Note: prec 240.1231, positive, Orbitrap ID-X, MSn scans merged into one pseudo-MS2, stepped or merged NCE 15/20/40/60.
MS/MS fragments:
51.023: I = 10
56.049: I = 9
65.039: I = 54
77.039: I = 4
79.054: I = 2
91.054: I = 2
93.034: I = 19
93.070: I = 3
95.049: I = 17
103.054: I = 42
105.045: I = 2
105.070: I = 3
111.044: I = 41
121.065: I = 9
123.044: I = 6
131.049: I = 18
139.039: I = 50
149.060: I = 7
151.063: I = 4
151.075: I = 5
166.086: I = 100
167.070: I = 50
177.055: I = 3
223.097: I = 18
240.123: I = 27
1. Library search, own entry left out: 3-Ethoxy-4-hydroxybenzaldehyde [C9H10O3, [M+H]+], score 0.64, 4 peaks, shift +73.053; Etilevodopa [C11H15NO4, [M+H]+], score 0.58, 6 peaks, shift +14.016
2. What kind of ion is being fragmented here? [M+H]+
3. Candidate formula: C12H17NO4
4. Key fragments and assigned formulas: 167.070 C9H11O3+; 166.086 C9H12NO2+; 111.044 C6H7O2+; 103.054 C8H7+; 65.039 C5H5+
5. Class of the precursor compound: Phenethylamines
6. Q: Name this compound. Methyldopate
7. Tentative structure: CCOC(=O)C(C)(N)Cc1ccc(O)c(O)c1
